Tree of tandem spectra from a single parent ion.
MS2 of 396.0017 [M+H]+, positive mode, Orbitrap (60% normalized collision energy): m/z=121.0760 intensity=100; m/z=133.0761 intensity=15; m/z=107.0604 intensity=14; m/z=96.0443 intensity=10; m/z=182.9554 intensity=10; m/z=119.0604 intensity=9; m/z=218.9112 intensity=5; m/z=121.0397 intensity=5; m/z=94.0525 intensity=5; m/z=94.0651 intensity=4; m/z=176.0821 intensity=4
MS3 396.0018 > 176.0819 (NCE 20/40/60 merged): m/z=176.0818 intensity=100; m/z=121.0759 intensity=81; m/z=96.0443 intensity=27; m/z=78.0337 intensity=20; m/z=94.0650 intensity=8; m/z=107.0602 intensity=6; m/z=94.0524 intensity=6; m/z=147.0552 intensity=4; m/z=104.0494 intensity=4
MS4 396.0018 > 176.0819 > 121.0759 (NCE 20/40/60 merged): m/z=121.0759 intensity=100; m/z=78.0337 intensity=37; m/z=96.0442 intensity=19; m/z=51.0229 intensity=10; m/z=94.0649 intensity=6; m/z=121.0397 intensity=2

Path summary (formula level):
C15H15BrN3O3S+ -(C6H5BrO2S)-> C9H10N3O+ -(C2HNO)-> C7H9N2+
1. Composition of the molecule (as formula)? C15H14BrN3O3S
2. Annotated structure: O=C1CN(S(=O)(=O)c2ccc(Br)cc2)CCN1c1ccccn1
